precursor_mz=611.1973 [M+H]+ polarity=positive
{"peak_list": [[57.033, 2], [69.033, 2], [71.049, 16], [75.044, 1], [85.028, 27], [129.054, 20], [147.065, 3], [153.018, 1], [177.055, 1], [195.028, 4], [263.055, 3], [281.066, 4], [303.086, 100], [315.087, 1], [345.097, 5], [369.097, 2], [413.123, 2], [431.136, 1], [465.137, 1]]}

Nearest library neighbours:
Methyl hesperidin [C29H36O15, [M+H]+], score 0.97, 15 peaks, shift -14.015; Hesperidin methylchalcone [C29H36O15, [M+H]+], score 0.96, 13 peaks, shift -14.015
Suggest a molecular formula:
C28H34O15
Superclass/class:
Flavonoids / Flavonoid glycosides
Anyone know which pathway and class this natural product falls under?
Shikimates and Phenylpropanoids; Flavonoids
Structure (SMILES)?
COc1ccc(C2CC(=O)c3c(O)cc(OC4OC(COC5OC(C)C(O)C(O)C5O)C(O)C(O)C4O)cc3O2)cc1O
Proper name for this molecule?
hesperidin
Instrument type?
Orbitrap ID-X
CE:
NCE 20
